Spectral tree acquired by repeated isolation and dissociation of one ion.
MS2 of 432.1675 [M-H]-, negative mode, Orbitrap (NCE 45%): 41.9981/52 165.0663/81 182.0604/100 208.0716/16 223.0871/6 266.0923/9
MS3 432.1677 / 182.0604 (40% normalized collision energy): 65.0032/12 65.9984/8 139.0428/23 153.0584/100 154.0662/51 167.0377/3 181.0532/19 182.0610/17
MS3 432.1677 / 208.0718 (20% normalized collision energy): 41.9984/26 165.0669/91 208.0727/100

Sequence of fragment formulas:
C23H22N5O4-, minus C14H12N2O gives C9H10N3O3-
Formula: C23H23N5O4
Smiles: Cc1ccc(-c2cc(C(=O)NCC3CCCC34NC(=O)NC4=O)c3c(C)noc3n2)cc1
